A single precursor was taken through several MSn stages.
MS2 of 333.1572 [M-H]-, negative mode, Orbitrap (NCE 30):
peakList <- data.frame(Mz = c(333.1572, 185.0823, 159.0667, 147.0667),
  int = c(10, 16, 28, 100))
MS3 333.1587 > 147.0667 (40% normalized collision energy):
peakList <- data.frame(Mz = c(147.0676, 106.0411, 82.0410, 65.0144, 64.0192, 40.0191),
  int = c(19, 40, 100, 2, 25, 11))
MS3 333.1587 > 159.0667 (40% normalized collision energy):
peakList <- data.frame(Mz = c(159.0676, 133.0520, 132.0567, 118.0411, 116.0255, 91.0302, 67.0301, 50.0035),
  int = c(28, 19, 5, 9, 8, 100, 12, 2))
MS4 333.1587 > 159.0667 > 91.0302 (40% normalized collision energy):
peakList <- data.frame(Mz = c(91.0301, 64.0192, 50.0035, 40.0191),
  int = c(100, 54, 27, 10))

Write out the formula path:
C17H17N8- -(C10H10N4)-> C7H7N4-
C17H17N8- -(C9H10N4)-> C8H7N4-
Question: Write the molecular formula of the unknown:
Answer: C17H18N8
Question: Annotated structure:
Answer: Cc1cc(N2CCN(c3ncnc4cc[nH]c34)CC2)n2nccc2n1
